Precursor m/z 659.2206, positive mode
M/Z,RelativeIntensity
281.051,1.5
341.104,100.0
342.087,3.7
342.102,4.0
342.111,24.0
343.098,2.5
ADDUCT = [2M+Na]+
FORMULA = C15H18N4O2S
INSTRUMENT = Bruker timsTOF Pro 2
COLLISION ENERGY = 40 eV
CCS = 240.0
